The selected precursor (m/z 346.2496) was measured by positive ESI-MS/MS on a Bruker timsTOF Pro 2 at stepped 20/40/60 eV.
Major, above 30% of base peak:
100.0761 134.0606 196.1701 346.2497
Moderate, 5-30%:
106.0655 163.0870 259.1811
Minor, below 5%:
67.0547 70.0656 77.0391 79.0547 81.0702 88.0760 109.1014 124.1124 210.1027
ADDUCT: [M+H]+
FRAGMENTS: 196.1701 C12H22NO+; 134.0606 C8H8NO+; 100.0761 C5H10NO+
FORMULA: C20H31N3O2
GROUPS: amide, secondary amine, tertiary amine, benzene ring, morpholine
NAME: 3-{[({1-[(morpholin-4-yl)methyl]cyclohexyl}methyl)amino]methyl}benzamide
SMILES: NC(=O)c1cccc(CNCC2(CN3CCOCC3)CCCCC2)c1
